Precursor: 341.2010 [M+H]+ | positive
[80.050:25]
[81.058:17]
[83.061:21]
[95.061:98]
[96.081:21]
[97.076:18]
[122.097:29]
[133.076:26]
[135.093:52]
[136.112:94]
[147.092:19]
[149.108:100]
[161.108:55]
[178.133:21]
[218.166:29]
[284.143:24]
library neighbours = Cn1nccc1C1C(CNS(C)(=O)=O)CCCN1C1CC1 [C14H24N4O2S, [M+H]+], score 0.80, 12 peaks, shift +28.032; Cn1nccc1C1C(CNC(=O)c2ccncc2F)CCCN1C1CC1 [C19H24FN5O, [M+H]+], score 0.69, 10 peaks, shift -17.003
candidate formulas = C16H25F5N2 (-0.2 ppm), C16H28N4O2S (+1.3 ppm), C11H23F3N8O (-2.8 ppm), C14H33N2O3PS (-3.6 ppm), C15H33ClN2O2S (-4.1 ppm); 33 CHNOPSFCl formulas within 10 ppm
formula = C16H28N4O2S
fragments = 149.108 C9H13N2+; 136.112 C9H14N+; 95.061 C5H7N2+
smiles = CCCS(=O)(=O)NCC1CCCN(C2CC2)C1c1ccnn1C
instrument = Bruker timsTOF Pro 2
collision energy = 40 eV
ccs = 177.6
